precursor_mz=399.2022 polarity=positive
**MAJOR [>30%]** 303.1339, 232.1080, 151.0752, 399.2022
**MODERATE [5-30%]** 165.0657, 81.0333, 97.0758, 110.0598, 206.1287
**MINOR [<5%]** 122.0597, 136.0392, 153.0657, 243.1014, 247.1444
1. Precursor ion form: [M+H]+
2. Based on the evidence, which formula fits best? C21H26N4O4
3. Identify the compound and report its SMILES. COc1ccc(CNC(=O)NCC(c2ccco2)n2nc(C)cc2C)cc1OC
4. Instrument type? Orbitrap ID-X
5. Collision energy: NCE 15%
